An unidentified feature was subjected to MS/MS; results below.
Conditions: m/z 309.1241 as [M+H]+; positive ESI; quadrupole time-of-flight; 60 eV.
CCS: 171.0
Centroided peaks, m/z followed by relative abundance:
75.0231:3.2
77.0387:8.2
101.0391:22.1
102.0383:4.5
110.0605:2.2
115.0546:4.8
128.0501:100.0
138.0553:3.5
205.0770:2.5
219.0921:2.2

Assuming [M+H]+, subtracting the adduct gives 309.1241 - 1.0073 = 308.1168 Da for the neutral.
Within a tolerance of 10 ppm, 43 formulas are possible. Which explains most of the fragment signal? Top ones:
C15H17FN2O4 -1.3 ppm, 94%
C18H16N2O3 +2.4 ppm, 97%
C12H17N6O2P +5.7 ppm, 97%
C11H13FN8O2 +7.4 ppm, 97%
C15H20N2O3S -8.6 ppm, 94%
Tied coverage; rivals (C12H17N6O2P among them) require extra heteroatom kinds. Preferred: C18H16N2O3, +2.4 ppm, RDBE 12.
Peak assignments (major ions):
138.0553 C7H8NO2+, loss of C11H9NO
128.0501 C9H6N+, loss of C9H11NO3
77.0387 C6H5+, loss of C12H12N2O3; phenyl
75.0231 C6H3+, loss of C12H14N2O3
Substructure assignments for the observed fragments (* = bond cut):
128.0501 *c1nccc2ccccc12
The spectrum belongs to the C18H16N2O3 compound COc1ccc(NC(=O)c2nccc3ccccc23)c(OC)c1.
